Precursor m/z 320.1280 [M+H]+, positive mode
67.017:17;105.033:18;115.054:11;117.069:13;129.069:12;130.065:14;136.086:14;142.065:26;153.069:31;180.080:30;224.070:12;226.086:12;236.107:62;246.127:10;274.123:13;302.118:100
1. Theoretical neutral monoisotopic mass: 319.1208
2. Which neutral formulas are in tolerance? C20H17NO3 (-0.4 ppm), C12H21N3O5S (+1.7 ppm), C11H23ClFNO6 (+2.9 ppm), C14H23Cl2N3O (-3.4 ppm), C13H14FN7O2 (+4.5 ppm); 25 CHNOPSFCl formulas within 5 ppm
3. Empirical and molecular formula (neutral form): C20H17NO3
4. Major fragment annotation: 302.118 C20H16NO2+, 274.123 C19H16NO+, 236.107 C16H14NO+, 226.086 C14H12NO2+, 180.080 C13H10N+
5. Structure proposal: CC(=O)c1c(O)c(C)c(-c2ccccc2)n(-c2ccccc2)c1=O
6. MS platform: Orbitrap ID-X
7. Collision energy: 60% (normalized)
